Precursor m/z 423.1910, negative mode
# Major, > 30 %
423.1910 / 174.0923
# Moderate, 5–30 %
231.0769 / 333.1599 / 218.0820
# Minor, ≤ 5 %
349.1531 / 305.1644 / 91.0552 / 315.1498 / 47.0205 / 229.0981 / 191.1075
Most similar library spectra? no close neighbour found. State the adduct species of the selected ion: [M-H]-. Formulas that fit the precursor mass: C23H31F2O3P (+0.9 ppm), C21H32ClF3O3 (-2.2 ppm), C24H28N2O5 (-3.6 ppm), C15H30FN6O5P (-3.9 ppm), C15H30F2N8S2 (-4.8 ppm); 67 CHNOPSFCl formulas within 5 ppm. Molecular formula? C24H28N2O5. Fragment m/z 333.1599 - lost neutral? C3H6O3. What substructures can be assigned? carboxylic acid, ester, lactam, secondary amine, benzene ring. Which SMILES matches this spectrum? CCOC(=O)C(CCc1ccccc1)NC1CCc2ccccc2N(CC(=O)O)C1=O. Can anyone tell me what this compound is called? benazepril. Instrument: Orbitrap ID-X. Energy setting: NCE 20.
